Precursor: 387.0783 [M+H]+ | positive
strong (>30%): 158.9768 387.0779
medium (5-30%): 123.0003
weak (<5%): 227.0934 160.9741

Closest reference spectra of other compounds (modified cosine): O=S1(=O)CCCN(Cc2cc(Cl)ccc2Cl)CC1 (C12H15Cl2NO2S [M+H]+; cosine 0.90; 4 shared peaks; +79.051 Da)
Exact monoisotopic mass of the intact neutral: 386.0701
Candidate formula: C19H16Cl2N4O
What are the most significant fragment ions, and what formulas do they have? 227.0934 C12H11N4O+; 158.9768 C7H5Cl2+; 123.0003 C7H4Cl+
Functional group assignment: amide; benzene ring; pyridine; aryl chloride
Structure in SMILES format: Cc1cnc(C(=O)N(Cc2ccc(Cl)c(Cl)c2)Cc2ccccn2)cn1
Instrument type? Bruker timsTOF Pro 2
Collision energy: stepped 20/40/60 eV
Collision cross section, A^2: 183.6
